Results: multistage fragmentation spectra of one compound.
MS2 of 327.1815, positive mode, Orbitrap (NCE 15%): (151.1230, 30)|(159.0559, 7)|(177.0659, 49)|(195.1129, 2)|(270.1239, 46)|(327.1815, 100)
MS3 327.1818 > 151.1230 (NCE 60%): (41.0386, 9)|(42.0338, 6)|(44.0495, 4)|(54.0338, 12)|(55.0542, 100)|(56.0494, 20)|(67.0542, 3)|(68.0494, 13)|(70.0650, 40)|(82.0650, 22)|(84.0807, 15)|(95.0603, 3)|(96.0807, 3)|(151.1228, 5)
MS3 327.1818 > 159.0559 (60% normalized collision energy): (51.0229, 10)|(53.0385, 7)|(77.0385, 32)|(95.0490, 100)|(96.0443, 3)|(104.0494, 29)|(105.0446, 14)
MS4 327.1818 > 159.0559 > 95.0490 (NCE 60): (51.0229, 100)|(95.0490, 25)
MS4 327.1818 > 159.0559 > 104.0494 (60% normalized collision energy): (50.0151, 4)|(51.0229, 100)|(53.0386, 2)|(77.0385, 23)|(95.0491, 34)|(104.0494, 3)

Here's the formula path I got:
C18H23N4O2+ -(C9H8N2O2)-> C9H15N2+
C18H23N4O2+ -(C9H16N2O)-> C9H7N2O+ -(C3N2)-> C6H7O+
C18H23N4O2+ -(C9H16N2O)-> C9H7N2O+ -(C2HNO)-> C7H6N+
{"adduct": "[M+H]+", "formula": "C18H22N4O2", "name": "N-cyclopropyl-1-(5-methyl-2H-indazole-7-carbonyl)piperidine-3-carboxamide", "smiles": "Cc1cc(C(=O)N2CCCC(C(=O)NC3CC3)C2)c2[nH]ncc2c1"}
